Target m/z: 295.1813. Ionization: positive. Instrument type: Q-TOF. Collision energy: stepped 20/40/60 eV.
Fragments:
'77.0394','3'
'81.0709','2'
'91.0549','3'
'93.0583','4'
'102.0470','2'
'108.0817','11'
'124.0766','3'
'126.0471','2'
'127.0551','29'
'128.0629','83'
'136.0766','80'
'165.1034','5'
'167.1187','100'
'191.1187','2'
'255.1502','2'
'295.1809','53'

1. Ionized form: [M+H]+
2. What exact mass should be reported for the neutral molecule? 294.1732
3. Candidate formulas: C16H23FN2O2 (-1.1 ppm), C11H24ClFN6 (+1.8 ppm), C19H22N2O (+2.8 ppm), C18H27ClO (-3.5 ppm); 14 CHNOPSFCl formulas within 10 ppm
4. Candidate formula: C19H22N2O
5. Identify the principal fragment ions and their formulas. 167.1187 C9H15N2O+, 136.0766 C8H10NO+, 128.0629 C10H8+
6. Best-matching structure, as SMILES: C#CCC(NCc1ncc(C)c(OC)c1C)c1ccccc1
